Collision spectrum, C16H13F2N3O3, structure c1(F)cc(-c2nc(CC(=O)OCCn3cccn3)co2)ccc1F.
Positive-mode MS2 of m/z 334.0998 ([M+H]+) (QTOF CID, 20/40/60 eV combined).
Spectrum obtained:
68.050 32 C4H6N+
69.045 132 C3H5N2+
83.013 45 C4H3O2+
95.061 512 C5H7N2+
99.023 40
113.020 33 C6H3F2+
113.071 999 C5H9N2O+
119.030 217
139.036 985
141.016 119
147.036 48
166.047 180 C9H6F2N+
194.042 146 C10H6F2NO+
222.037 897 C11H6F2NO2+
266.063 226 C13H10F2NO3+
334.100 289 C16H14F2N3O3+
Collision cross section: 167.2
